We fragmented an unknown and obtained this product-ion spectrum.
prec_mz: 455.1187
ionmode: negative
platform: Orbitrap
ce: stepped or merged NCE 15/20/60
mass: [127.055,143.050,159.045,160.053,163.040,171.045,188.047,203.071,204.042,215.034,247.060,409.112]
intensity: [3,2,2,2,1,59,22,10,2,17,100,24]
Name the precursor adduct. [M+HCOO]-
Elemental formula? C19H22O10
What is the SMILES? COc1cc(-c2c(C)cc(O)cc2OC2OC(CO)C(O)C(O)C2O)oc(=O)c1
Chemical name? Aloenin
